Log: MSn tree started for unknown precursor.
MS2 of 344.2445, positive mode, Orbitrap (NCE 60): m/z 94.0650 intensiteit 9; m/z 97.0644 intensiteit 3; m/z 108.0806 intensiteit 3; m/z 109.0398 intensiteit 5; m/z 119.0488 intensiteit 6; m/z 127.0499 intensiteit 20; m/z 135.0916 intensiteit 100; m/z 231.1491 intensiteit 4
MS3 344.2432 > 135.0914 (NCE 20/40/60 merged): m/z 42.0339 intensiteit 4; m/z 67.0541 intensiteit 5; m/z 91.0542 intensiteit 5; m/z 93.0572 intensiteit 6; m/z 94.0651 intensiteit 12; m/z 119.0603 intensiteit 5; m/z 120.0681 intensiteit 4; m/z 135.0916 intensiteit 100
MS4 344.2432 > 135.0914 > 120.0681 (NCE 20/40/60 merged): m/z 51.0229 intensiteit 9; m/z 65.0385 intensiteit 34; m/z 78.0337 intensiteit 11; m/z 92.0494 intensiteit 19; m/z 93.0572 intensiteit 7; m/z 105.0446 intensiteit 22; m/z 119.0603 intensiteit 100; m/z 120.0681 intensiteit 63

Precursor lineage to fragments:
C19H30N5O+ -(C11H19N3O)-> C8H11N2+ -(CH3)-> C7H8N2+
ADDUCT	[M+H]+
FORMULA	C19H29N5O
SMILES	n1(C)ncc2c1CCCC2N(C)C(=O)c1cc(C)nn1C(CC)CC
